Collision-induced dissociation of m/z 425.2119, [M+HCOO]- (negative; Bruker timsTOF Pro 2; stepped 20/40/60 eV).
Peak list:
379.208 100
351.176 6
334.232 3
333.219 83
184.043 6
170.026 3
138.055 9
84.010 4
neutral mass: 380.2134
precursor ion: C21H33N2O5S-
formula: C20H32N2O3S
groups: amide; imide; thioether
smiles: CCC(C)(C)C1CCC(NC(=O)CN2C(=O)CC3(CCSC3)C2=O)CC1
name: 2-{6,8-dioxo-2-thia-7-azaspiro[4.4]nonan-7-yl}-N-[4-(2-methylbutan-2-yl)cyclohexyl]acetamide
